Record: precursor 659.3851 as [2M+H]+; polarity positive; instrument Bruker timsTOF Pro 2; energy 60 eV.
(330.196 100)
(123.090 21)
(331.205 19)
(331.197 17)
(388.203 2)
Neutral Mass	329.1903
Formula	C19H24FN3O
Fragments	123.090 C7H11N2+
Smiles	Cc1n[nH]c(C)c1C(C)C(=O)N1CCCC1Cc1ccc(F)cc1
Name	2-(3,5-dimethyl-1H-pyrazol-4-yl)-1-{2-[(4-fluorophenyl)methyl]pyrrolidin-1-yl}propan-1-one
